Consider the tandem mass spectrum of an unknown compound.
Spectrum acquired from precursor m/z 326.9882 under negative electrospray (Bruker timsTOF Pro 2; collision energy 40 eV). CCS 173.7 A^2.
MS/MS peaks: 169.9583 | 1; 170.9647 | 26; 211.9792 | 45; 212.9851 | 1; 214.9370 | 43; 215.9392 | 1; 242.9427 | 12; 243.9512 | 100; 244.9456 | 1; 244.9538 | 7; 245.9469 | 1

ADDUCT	[M-H]-
FORMULA	C12H10Cl2N4OS
SMILES	O=C1NCCC1Sc1n[nH]c(-c2cc(Cl)cc(Cl)c2)n1
